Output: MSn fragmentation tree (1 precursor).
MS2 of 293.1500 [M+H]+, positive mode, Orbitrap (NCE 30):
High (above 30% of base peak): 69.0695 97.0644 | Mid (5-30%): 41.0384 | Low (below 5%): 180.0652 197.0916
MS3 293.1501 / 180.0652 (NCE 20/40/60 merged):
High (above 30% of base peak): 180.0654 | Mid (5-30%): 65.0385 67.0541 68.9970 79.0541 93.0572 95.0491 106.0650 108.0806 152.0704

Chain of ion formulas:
C15H21N2O4+, minus C6H11NO gives C9H10NO3+
Write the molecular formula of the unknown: C15H20N2O4
Proposed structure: CCC1(C(=O)N2CCC(c3cc(C(=O)O)on3)CC2)CC1
